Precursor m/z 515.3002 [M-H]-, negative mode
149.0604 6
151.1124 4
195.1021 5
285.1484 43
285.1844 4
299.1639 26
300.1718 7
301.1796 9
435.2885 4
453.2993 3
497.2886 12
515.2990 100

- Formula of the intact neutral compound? C30H44O7
- Peak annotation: 497.2886 C30H41O6-, 299.1639 C19H23O3-, 285.1484 C18H21O3-
- Identify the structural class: Lipids and lipid-like molecules > Prenol lipids > Triterpenoids
- Which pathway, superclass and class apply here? Terpenoids; Triterpenoids; Lanostane, Tirucallane and Euphane triterpenoids
- Structure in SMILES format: CC(CC(=O)CC(C)C1CC(O)C2(C)C3=C(C(=O)CC12C)C1(C)CCC(=O)C(C)(C)C1CC3O)C(=O)O
- Molecule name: Ganoderic acid A
- Occurrence, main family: Ganodermataceae
- Instrument: Orbitrap ID-X, MSn scans merged into one pseudo-MS2
- Collision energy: NCE 20/40/45/60 merged
